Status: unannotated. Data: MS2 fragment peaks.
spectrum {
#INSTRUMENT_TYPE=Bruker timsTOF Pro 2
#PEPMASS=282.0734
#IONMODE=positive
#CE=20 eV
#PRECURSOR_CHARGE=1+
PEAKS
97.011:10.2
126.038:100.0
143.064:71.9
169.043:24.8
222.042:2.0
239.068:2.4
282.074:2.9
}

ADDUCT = [M+H]+
FORMULA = C12H15N3OS2
GROUPS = urea, thiophene, thiazole
SMILES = s1ccc(CNC(=O)NCc2csc(CC)n2)c1
